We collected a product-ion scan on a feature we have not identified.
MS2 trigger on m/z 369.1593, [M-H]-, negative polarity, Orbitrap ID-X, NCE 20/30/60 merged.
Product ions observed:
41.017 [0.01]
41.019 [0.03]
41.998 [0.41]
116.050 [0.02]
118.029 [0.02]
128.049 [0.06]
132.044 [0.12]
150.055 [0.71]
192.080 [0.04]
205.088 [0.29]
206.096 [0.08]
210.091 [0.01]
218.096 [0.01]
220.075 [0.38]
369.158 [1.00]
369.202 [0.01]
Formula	C24H22N2O2
Smiles	COc1ccc(C(=O)NCC(c2ccccc2)c2c[nH]c3ccccc23)cc1
